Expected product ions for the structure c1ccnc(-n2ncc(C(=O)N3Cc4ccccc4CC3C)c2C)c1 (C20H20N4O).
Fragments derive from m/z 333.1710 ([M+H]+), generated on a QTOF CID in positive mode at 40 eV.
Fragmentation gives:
#mz,RA (%),Ion
78.0343,5,C5H4N+
91.0547,4,C7H7+
119.0608,2,
131.0864,15,C10H11+
145.0403,8,C8H5N2O+
186.0671,100,C10H8N3O+
CCS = 181.9
